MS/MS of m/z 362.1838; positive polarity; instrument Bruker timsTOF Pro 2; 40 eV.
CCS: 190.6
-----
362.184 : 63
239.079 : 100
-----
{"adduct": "[M+Na]+", "formula": "C20H25N3O2", "fragments": "239.079 C12H12N2NaO2+", "smiles": "C1C2CC=CCC2CN1C(=O)NCc1cccc(N2CCCC2=O)c1"}
